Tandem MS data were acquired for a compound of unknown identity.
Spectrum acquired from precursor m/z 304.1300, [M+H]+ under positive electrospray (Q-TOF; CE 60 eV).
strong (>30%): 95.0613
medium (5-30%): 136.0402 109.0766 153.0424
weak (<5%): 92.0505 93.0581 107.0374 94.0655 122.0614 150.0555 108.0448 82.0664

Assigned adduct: [M+H]+. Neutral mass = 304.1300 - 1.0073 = 303.1227 Da.
The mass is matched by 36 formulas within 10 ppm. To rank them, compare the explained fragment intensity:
C12H18FN3O5 -1.1 ppm, 99%
C15H17N3O4 +2.7 ppm, 99%
C10H18ClN7O2 +5.5 ppm, 99%
C9H18N7O3P +6.1 ppm, 99%
C12H21N3O4S -8.4 ppm, 99%
Candidate C15H17N3O4 preferred (+2.7 ppm, RDBE 9); candidates such as C12H18FN3O5 achieve the same coverage only with more heteroatom kinds.
Annotated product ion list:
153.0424 C7H7NO3+, loss of C8H11N2O
136.0402 C7H6NO2+, loss of C8H12N2O2
109.0766 C6H9N2+, loss of C9H9NO4
95.0613 C5H7N2+, loss of C10H11NO4
92.0505 C6H6N+, loss of C9H12N2O4
Structural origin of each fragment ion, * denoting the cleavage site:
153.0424 *Nc1ccc(C(=O)O)cc1O*
136.0402 *Nc1ccc(C(=O)O)cc1*
109.0766 *CCc1cnn(C)c1
95.0613 *Cc1cnn(C)c1
Identified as COc1cc(C(=O)O)ccc1NC(=O)CCc1cnn(C)c1 (molecular formula C15H17N3O4).
